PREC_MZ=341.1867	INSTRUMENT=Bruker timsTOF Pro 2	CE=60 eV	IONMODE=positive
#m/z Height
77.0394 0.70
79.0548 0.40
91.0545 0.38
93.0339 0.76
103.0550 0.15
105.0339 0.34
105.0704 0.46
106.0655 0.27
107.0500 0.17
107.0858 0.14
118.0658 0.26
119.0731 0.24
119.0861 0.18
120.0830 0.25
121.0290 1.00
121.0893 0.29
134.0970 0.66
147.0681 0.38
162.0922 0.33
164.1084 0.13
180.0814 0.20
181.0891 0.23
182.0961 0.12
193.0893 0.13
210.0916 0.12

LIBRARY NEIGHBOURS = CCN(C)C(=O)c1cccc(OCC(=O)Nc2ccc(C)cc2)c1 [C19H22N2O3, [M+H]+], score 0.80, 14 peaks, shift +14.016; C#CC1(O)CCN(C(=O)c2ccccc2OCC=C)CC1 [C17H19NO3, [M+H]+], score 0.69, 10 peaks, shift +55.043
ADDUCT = [M+H]+
CANDIDATE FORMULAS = C13H24N8OS (+0.1 ppm), C20H24N2O3 (+2.1 ppm), C14H25N6O2P (+5.2 ppm), C20H24F4 (-5.9 ppm), C15H24F4N2O2 (+6.0 ppm); 41 CHNOPSFCl formulas within 10 ppm
FORMULA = C20H24N2O3
FRAGMENTS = 121.0290 C7H5O2+; 93.0339 C6H5O+; 77.0394 C6H5+
SMILES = CCN(C)C(=O)c1cccc(OCC(=O)Nc2cc(C)cc(C)c2)c1
